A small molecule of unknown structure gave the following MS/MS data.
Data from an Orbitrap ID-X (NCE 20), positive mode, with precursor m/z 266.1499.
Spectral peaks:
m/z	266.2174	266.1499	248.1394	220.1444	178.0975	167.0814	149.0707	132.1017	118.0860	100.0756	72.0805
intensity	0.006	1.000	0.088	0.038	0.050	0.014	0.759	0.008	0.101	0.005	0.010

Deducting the [M+H]+ adduct from the precursor gives 266.1499 - 1.0073 = 265.1426 Da.
At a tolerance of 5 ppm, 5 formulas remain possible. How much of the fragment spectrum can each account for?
C13H19N3O3 -0.1 ppm, 100%
C11H21F2N3S +0.7 ppm, 1%
C7H20N7O2P +3.8 ppm, 18%
C10H20FN3O4 -4.4 ppm, 12%
Since C13H19N3O3 explains more fragment intensity than any rival, it was chosen (-0.1 ppm, RDBE 6).
Key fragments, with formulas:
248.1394 C13H18N3O2+, loss of water (H2O)
220.1444 C12H18N3O+, loss of formic acid (or H2O + CO) (CH2O2)
178.0975 C9H12N3O+, loss of C4H8O2
149.0707 C8H9N2O+, loss of C5H11NO2
118.0860 C5H12NO2+, loss of C8H8N2O
Hence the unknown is CC(C)c1ncncc1C(=O)NCC(C)(C)C(=O)O, corresponding to C13H19N3O3.
